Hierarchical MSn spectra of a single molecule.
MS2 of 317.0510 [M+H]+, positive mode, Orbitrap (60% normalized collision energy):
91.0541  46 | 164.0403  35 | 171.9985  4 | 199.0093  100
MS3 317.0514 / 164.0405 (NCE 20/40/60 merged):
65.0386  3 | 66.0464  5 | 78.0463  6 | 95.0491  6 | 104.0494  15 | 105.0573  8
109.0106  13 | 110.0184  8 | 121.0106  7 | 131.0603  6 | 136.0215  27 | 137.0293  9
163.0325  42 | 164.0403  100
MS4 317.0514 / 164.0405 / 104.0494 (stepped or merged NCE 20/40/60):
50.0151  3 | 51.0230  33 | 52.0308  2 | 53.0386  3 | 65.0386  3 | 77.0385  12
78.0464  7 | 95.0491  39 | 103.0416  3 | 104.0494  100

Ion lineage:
C16H14ClN2OS+, minus C8H6ClO gives C8H8N2S+, minus CH2NS gives C7H6N+
1. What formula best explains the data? C16H13ClN2OS
2. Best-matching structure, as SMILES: Cc1cc2sc(NC(=O)Cc3ccccc3)nc2cc1Cl
